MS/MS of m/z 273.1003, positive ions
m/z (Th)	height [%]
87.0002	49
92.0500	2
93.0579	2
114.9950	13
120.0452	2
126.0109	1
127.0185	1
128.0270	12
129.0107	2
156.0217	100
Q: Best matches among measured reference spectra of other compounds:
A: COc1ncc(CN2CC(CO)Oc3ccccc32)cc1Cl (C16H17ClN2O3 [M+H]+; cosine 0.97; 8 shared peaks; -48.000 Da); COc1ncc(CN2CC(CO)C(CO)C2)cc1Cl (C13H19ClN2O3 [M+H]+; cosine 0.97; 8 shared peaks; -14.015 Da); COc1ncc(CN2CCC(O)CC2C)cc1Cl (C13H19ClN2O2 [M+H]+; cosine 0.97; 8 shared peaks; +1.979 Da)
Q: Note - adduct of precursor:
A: [M+H]+
Q: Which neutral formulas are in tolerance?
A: C12H17ClN2O3 (+0.9 ppm), C11H9FN8 (-1.5 ppm), C10H19ClF2N2S (+1.7 ppm), C9H18ClFN2O4 (-3.3 ppm), C12H20Cl2F2 (+7.4 ppm); 30 CHNOPSFCl formulas within 10 ppm
Q: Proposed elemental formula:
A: C12H17ClN2O3
Q: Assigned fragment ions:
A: 156.0217 C7H7ClNO+; 128.0270 C6H7ClN+
Q: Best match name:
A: (3R,5S)-1-[(5-chloro-6-methoxypyridin-3-yl)methyl]-5-(hydroxymethyl)pyrrolidin-3-ol
Q: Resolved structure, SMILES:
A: c1(Cl)cc(CN2CC(O)CC2CO)cnc1OC
Q: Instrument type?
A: Bruker timsTOF Pro 2
Q: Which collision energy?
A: 40 eV
Q: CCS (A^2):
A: 162.1
